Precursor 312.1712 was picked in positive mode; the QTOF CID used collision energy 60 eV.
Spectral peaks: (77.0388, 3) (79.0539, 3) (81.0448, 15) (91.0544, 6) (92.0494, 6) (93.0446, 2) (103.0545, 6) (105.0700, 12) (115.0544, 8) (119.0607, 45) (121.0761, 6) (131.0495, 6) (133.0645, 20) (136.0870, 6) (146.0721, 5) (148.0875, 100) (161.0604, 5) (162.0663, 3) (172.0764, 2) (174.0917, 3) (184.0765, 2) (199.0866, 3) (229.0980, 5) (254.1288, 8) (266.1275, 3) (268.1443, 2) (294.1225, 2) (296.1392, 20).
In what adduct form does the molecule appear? [M+H]+. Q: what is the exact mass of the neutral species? 311.1634. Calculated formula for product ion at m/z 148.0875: C8H10N3+. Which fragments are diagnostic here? 91.0544 = benzyl/tropylium. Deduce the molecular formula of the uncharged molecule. C18H21N3O2. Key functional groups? methoxy; aniline nitrogen; benzene ring; pyrimidine. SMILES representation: COc1cc2c(cc1OC)CN(c1ccnc(C3CC3)n1)CC2.
